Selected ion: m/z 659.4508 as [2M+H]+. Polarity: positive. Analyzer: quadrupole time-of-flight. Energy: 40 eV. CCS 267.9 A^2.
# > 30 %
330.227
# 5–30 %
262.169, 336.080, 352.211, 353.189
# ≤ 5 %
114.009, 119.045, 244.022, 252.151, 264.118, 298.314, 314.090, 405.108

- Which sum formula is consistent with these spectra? C18H27N5O
- Elemental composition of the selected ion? C36H55N10O2+
- Main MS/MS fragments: 330.227 C18H28N5O+, 262.169 C13H20N5O+
- Molecular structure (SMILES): Cc1c(NC(=O)c2cnn(C(C)(C)C)c2C)cnn1C1CCCC1
